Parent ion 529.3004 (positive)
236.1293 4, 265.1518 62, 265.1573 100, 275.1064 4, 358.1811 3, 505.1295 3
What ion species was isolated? [2M+H]+
Determine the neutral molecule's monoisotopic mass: 264.1474
Give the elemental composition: C14H20N2O3
Annotated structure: NC(=O)c1ccc(CNC(=O)C2CCCCCC2)o1
Instrument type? Bruker timsTOF Pro 2
Collision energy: 20 eV
